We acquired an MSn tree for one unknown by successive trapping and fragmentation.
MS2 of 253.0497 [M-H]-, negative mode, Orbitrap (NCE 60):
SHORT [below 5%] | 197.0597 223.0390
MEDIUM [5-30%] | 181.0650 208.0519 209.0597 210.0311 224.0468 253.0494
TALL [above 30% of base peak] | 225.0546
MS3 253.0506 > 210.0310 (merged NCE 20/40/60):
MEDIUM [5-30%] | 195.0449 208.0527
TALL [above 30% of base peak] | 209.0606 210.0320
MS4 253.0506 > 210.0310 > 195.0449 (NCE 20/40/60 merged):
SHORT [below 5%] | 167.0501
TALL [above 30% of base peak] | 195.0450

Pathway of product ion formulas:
C15H9O4- -(C2H3O)-> C13H6O3-
Assigned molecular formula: C15H10O4
Structure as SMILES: Cc1c(O)cc2c(c1O)C(=O)c1ccccc1C2=O
Give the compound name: Rubiadin
Reported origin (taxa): Morinda citrifolia, Rubia tinctorum, among others
